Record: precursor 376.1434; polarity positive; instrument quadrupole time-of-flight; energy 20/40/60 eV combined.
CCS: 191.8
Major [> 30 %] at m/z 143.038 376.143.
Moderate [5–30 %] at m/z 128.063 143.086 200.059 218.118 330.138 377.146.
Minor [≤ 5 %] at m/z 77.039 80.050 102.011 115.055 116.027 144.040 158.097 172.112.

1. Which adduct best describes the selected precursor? [M+H]+
2. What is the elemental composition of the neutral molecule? C19H22ClN3O3
3. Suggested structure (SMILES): Cc1nn(CC(=O)N2CCC(C(=O)O)(c3ccccc3)CC2)c(C)c1Cl
